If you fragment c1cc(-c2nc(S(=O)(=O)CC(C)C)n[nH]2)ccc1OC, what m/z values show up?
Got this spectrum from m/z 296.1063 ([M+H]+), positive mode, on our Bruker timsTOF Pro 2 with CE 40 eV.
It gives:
77.039 4%, 91.042 3%, 107.050 5%, 119.037 9%, 134.061 100%, 135.048 32%, 176.083 4%
